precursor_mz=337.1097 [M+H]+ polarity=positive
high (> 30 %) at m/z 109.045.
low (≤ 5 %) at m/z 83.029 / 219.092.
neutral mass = 336.1023
formula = C18H13FN4O2
fragments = 109.045 C7H6F+
smiles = N#Cc1c[nH]c(C(=O)Nc2cccn(Cc3ccc(F)cc3)c2=O)c1
name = 4-cyano-N-{1-[(4-fluorophenyl)methyl]-2-oxo-1,2-dihydropyridin-3-yl}-1H-pyrrole-2-carboxamide
instrument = Bruker timsTOF Pro 2
collision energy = 40 eV
ccs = 184.6
